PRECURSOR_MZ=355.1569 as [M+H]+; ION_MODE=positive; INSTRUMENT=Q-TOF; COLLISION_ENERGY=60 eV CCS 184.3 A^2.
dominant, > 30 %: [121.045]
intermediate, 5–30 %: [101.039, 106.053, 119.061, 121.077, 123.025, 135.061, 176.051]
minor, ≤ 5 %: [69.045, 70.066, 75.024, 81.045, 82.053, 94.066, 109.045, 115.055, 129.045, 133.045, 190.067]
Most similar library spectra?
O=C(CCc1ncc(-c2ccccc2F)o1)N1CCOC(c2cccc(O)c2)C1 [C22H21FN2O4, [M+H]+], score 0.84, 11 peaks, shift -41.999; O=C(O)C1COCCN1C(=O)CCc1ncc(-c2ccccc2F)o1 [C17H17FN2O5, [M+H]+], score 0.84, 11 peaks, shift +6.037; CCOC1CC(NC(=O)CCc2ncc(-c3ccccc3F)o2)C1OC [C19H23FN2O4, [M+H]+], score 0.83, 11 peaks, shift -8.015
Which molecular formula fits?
C19H19FN4O2
Assigned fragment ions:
190.067 C11H9FNO+, 176.051 C10H7FNO+, 121.077 C7H9N2+, 119.061 C7H7N2+, 106.053 C6H6N2+, 69.045 C3H5N2+
Identify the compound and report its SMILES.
O=C(CCc1ncc(-c2ccccc2F)o1)N1CCCC1c1ncc[nH]1
